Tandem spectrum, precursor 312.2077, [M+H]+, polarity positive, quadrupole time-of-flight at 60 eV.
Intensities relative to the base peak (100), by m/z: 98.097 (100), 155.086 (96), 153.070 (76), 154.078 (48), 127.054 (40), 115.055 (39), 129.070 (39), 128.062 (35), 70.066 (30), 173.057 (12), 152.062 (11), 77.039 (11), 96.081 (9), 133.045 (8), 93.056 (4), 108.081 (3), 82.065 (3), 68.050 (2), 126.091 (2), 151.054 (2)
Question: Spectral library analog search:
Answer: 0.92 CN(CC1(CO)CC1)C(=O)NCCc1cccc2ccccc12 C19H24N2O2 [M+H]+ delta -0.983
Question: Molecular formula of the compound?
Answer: C19H25N3O
Question: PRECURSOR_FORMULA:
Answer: C19H26N3O+
Question: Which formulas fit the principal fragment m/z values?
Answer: 155.086 C12H11+; 154.078 C12H10+; 153.070 C12H9+; 127.054 C10H7+; 98.097 C6H12N+
Question: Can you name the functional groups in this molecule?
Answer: tertiary amine, urea, benzene ring, piperidine
Question: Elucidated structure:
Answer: CC(NC(=O)NC1CCCN(C)C1)c1cccc2ccccc12
